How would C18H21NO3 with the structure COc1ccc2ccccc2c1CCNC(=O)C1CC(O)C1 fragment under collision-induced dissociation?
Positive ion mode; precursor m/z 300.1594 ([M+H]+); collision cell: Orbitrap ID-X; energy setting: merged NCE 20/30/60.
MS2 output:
+++ above 30% of base peak	185.0961
++ 5-30%	153.0698 / 154.0776 / 155.0854 / 170.0726 / 202.1227 / 282.1493 / 300.1596
